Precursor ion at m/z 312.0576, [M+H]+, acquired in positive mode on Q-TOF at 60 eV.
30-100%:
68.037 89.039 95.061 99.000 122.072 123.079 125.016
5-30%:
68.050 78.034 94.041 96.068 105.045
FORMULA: C13H14ClN3O2S
SMILES: Cc1cccc(S(=O)(=O)N2CCCc3n[nH]cc32)c1Cl
